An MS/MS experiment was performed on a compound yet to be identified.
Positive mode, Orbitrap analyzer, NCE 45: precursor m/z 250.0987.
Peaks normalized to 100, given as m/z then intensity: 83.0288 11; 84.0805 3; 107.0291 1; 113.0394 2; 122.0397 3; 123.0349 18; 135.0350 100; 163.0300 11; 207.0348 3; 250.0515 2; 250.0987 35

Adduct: [M+H]+
Formula: C12H12FN3O2
Smiles: CC(C)c1nc(C(=O)O)nn1-c1ccccc1F
